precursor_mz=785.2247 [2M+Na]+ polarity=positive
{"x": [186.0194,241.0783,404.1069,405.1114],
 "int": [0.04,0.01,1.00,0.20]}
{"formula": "C17H23N3O3S2", "fragments": "186.0194 C5H9NNaO3S+", "smiles": "CC(CS(C)(=O)=O)NC(=O)N1CCC(c2nc3ccccc3s2)CC1", "instrument": "Bruker timsTOF Pro 2", "collision_energy": "40 eV", "ccs": "268.3"}
